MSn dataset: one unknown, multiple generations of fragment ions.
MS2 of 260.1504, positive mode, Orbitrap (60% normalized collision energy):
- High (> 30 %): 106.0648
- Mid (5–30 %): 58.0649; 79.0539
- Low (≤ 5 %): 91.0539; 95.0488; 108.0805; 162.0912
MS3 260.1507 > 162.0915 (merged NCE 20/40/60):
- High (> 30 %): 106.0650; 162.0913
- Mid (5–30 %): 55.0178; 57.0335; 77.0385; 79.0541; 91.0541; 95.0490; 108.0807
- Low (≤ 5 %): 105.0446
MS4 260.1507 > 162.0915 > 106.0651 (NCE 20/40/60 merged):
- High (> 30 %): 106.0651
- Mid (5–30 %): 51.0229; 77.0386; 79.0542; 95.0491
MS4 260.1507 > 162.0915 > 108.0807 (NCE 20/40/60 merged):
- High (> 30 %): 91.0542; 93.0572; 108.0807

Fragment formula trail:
C13H18N5O+ -(C3H6N4)-> C10H12NO+ -(C3H4O)-> C7H8N+
C13H18N5O+ -(C3H6N4)-> C10H12NO+ -(C3H2O)-> C7H10N+
1. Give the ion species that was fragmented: [M+H]+
2. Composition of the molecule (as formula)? C13H17N5O
3. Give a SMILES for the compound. CC(CN)C(=O)Nc1cccc(Cn2cncn2)c1
